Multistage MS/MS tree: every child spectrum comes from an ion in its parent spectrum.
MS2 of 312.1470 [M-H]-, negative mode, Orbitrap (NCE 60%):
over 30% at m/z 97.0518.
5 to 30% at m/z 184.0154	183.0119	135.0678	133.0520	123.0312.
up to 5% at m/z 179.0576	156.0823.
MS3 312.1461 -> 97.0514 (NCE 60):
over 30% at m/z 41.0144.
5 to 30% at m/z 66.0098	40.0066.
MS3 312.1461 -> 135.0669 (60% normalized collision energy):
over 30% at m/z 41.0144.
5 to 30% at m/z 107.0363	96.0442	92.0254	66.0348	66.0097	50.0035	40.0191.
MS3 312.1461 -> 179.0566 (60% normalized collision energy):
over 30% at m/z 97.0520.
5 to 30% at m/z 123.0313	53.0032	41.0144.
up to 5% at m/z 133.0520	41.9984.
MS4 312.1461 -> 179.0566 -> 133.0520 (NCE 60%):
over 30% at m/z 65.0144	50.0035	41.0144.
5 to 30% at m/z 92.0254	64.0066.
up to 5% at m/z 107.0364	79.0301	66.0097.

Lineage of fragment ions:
C16H18N5O2- -(C13H13NO2)-> C3H5N4-
C16H18N5O2- -(C10H11NO2)-> C6H7N4-
C16H18N5O2- -(C9H11N)-> C7H7N4O2- -(CH2O2)-> C6H5N4-
Formula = C16H19N5O2
Smiles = CCc1ccccc1N1CC(C(=O)Nc2n[nH]c(C)n2)CC1=O
